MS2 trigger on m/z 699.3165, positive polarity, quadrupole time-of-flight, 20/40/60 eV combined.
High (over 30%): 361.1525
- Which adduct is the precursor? [2M+Na]+
- Proposed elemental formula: C20H22N2O3
- Precursor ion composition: C40H44N4NaO6+
- Assign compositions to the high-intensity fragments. 361.1525 C20H22N2NaO3+
